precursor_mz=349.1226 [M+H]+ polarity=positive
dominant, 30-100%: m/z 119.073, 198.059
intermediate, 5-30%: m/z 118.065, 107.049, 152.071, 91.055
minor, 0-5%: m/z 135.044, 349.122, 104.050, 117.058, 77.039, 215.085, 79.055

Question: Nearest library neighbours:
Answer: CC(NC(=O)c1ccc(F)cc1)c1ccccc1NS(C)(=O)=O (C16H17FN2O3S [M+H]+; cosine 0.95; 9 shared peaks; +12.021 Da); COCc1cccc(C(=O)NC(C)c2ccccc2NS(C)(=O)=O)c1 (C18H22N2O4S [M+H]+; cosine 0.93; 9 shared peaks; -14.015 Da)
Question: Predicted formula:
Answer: C17H20N2O4S
Question: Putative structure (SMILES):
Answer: CC(NC(=O)Cc1ccccc1O)c1ccccc1NS(C)(=O)=O
Question: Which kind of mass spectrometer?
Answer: Bruker timsTOF Pro 2
Question: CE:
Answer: stepped 20/40/60 eV
Question: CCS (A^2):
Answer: 177.9
